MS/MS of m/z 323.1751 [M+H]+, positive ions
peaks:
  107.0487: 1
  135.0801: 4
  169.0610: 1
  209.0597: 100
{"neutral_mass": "322.1681", "candidate_formulas": "C12H23F5N2O2 (-0.5 ppm), C20H22N2O2 (-0.9 ppm), C11H24FN6O2P (-1.3 ppm), C15H25F3N2S (-3.8 ppm), C14H28Cl2N4 (-4.0 ppm); 14 CHNOPSFCl formulas within 5 ppm", "formula": "C20H22N2O2", "fragments": "209.0597 C14H9O2+", "smiles": "CCN1CCN(C(=O)c2ccccc2C(=O)c2ccccc2)CC1", "instrument": "Orbitrap ID-X", "collision_energy": "NCE 30"}
